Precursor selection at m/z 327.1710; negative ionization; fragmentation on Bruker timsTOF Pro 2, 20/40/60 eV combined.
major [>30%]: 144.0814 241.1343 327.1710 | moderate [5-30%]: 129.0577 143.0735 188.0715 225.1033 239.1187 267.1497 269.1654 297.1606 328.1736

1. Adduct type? [M-H]-
2. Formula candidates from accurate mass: C16H28ClF3O (+0.6 ppm), C11H28N4O5S (+0.7 ppm), C19H24N2O3 (-1.3 ppm), C12H21FN8O2 (+3.4 ppm); 37 CHNOPSFCl formulas within 10 ppm
3. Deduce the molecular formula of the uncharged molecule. C19H24N2O3
4. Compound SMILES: CCc1cccc2[nH]c(C(=O)N3CC(C)(C)OC4COCC43)cc12
